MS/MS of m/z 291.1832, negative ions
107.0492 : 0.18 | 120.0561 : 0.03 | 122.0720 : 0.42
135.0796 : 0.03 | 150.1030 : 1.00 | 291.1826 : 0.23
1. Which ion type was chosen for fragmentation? [M-H]-
2. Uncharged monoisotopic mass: 292.1899
3. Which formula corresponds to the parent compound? C15H24N4O2
4. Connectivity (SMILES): C(=O)(Nc1cc(C2CCC2)nn1C)NC1(C)CCOCC1
5. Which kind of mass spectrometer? Bruker timsTOF Pro 2
6. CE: 20/40/60 eV combined
7. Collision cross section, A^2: 182.3
